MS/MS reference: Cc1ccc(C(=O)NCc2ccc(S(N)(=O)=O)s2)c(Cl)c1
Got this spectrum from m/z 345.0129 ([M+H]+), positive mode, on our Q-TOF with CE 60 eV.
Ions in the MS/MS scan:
112.0220(1.00) C5H6NS+, 125.0158(0.72) C7H6Cl+, 153.0106(0.64) C8H6ClO+, 113.0062(0.18), 85.0108(0.15) C4H5S+, 89.0390(0.15) C7H5+, 94.9955(0.10) C5H3S+, 98.9996(0.06), 90.0470(0.04) C7H6+, 78.0343(0.04)
